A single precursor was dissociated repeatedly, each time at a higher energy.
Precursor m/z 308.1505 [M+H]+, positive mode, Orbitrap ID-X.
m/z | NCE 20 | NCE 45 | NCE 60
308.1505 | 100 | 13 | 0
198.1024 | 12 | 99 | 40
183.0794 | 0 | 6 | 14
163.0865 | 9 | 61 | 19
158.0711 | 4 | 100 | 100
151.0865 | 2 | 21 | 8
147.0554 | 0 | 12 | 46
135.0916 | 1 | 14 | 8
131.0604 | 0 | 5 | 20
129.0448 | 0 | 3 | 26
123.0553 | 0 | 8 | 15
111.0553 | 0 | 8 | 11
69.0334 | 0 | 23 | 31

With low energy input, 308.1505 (C17H18N5O+) is the prominent product ion; with high energy input, 158.0711 (C9H8N3+) is.
Question: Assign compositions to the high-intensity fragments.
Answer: 198.1024 C12H12N3+; 163.0865 C9H11N2O+; 158.0711 C9H8N3+; 151.0865 C8H11N2O+; 147.0554 C8H7N2O+; 135.0916 C8H11N2+; 131.0604 C8H7N2+; 129.0448 C8H5N2+
Question: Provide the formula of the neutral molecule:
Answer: C17H17N5O
Question: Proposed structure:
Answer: c1(N2CC(Cn3nc(C)ccc3=O)C2)cnc2ccccc2n1
